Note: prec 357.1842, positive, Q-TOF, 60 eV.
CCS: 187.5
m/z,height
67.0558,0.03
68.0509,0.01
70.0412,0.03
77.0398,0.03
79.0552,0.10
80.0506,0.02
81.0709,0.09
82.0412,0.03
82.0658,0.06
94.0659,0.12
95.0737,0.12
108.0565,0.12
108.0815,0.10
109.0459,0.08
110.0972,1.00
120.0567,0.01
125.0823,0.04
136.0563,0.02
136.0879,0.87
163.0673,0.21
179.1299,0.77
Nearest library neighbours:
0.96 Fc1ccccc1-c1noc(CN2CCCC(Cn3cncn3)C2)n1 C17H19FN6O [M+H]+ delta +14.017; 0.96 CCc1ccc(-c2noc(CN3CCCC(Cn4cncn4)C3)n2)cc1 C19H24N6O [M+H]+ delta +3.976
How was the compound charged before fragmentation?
[M+H]+
Formulas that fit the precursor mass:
C15H30F2N2OS2 (+0.5 ppm), C18H21FN6O (+2.3 ppm), C15H33O5PS (-4.8 ppm); 56 CHNOPSFCl formulas within 10 ppm
What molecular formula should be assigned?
C18H21FN6O
What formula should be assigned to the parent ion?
C18H22FN6O+
Can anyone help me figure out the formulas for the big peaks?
163.0673 C9H8FN2+, 110.0972 C7H12N+, 109.0459 C7H6F+, 82.0658 C5H8N+, 81.0709 C6H9+
Characteristic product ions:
109.0459 = fluorobenzyl
Enter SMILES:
C1CC(Cn2cncn2)CN(Cc2nc(-c3ccc(F)c(C)c3)no2)C1
